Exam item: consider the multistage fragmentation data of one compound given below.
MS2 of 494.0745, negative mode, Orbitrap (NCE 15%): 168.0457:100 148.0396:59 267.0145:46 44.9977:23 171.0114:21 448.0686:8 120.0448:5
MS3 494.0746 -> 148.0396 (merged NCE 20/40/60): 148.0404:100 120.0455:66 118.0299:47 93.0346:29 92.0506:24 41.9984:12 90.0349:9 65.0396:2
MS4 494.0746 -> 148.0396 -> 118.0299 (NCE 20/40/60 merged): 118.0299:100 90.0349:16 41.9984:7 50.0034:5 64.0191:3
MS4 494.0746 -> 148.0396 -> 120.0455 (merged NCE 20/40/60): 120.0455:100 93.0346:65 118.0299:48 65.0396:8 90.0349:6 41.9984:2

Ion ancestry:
C22H21FNO7S2- -(C14H15FO5S2)-> C8H6NO2- -(CH2O)-> C7H4NO-
C22H21FNO7S2- -(C14H15FO5S2)-> C8H6NO2- -(CO)-> C7H6NO-
ADDUCT	[M+HCOO]-
FORMULA	C21H20FNO5S2
SMILES	c1(OCC(=O)NCC(c2cccs2)S(=O)(=O)c2ccc(OC)cc2)ccccc1F
